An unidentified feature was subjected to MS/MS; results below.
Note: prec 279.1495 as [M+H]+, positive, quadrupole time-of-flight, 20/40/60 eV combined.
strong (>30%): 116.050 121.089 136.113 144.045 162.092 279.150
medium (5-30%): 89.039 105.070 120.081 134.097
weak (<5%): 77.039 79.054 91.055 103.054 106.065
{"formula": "C18H18N2O", "smiles": "Cc1cc(C)cc(N(C)C(=O)c2c[nH]c3ccccc23)c1"}
